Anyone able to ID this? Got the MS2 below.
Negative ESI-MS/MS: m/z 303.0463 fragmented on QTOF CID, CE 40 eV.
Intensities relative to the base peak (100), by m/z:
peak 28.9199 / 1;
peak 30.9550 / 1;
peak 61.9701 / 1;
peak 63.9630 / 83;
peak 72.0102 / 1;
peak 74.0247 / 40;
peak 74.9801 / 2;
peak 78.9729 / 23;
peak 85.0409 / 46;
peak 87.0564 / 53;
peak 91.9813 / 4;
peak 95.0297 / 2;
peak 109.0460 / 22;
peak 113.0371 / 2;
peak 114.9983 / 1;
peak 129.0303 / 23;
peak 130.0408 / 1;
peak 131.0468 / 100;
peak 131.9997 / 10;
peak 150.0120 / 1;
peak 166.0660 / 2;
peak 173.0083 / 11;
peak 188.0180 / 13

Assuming [M-H]-, what neutral mass results? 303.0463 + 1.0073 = 304.0536 Da.
Accurate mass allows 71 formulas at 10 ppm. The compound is C11H13FN2O5S (+2.2 ppm, 6 rings plus double bonds).
Interpretation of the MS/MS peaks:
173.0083 C7H6FO2S-, loss of C4H6N2O3
131.0468 C4H7N2O3-, loss of C7H5FO2S
129.0303 C4H5N2O3-, loss of C7H7FO2S
109.0460 C7H6F-, loss of C4H6N2O5S
87.0564 C3H7N2O-, loss of C8H5FO4S
85.0409 C3H5N2O-, loss of C8H7FO4S
78.9729 HNO2S-, loss of C11H11FNO3
74.0247 C2H4NO2-, loss of C9H8FNO3S; glycinate
63.9630 O2S-, loss of C11H12FN2O3
Give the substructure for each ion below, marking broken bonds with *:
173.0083 *S(=O)(=O)Cc1ccc(F)cc1
131.0468 *NCC(=O)NCC(=O)O
129.0303 *NCC(=O)NCC(=O)O
109.0460 *Cc1ccc(F)cc1
The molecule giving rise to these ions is O=C(O)CNC(=O)CNS(=O)(=O)Cc1ccc(F)cc1 (C11H13FN2O5S).
